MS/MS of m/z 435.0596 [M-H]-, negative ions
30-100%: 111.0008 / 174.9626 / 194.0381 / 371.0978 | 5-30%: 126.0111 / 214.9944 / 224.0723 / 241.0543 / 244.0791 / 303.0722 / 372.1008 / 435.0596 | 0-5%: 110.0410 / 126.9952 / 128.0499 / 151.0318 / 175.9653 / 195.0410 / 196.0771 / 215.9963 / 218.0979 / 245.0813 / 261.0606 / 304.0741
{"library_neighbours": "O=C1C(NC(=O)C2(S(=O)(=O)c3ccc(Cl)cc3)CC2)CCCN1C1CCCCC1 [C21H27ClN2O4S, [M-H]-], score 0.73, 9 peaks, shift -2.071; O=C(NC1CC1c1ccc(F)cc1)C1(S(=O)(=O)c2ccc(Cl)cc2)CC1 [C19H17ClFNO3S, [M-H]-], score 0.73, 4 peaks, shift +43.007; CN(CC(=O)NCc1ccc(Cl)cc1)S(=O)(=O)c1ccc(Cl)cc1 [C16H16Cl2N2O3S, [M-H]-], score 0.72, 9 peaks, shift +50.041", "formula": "C20H18ClFN2O4S", "rdbe": "12", "smiles": "O=C1CC(NC(=O)C2(S(=O)(=O)c3ccc(Cl)cc3)CC2)CN1c1ccccc1F", "instrument": "Bruker timsTOF Pro 2", "collision_energy": "20/40/60 eV combined", "ccs": "194.4"}
